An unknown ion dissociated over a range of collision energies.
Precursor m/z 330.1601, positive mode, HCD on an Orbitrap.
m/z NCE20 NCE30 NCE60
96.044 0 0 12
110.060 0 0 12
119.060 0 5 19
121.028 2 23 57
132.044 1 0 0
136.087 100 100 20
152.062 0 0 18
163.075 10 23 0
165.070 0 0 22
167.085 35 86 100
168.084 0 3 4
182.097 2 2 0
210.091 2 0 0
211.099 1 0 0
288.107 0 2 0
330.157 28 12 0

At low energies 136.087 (C7H10N3+) dominates the spectrum; 167.085 (C13H11+) does so at high energies.
Which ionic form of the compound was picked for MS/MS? [M+H]+. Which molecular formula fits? C21H19N3O. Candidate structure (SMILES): CC(=NNC(=O)C(c1ccccc1)c1ccccc1)c1ccccn1.
